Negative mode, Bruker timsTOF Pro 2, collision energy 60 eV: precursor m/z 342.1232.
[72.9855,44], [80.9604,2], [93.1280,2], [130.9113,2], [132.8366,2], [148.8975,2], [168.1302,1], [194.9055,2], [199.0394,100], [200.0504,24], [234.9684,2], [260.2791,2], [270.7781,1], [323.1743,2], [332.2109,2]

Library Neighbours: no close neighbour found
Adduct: [M-H]-
Formula: C13H21N5O4S
Fragments: 200.0504 C7H10N3O2S-
Rdbe: 6
Groups: amide, imide, urea, thioether
Smiles: CC(C)C(Sc1n[nH]c(=O)n1CC1CCCO1)C(=O)NC(N)=O
